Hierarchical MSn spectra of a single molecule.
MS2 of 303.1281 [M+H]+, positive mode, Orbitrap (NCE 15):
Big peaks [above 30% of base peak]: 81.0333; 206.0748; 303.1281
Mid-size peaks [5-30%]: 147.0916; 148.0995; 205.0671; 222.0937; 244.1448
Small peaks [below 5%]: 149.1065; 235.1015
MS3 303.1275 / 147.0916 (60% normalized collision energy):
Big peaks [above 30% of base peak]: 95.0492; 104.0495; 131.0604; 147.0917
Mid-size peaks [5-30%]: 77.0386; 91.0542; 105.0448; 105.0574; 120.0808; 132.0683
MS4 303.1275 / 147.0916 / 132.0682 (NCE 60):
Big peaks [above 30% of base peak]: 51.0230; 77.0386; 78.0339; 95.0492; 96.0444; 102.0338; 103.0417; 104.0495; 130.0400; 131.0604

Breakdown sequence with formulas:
C15H19N4OS+, minus C6H8N2OS gives C9H11N2+, minus CH3 gives C8H8N2+
Which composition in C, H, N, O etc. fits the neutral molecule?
C15H18N4OS
Translate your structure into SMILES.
CN(C)c1ccc(C=NNC(=S)NCc2ccco2)cc1
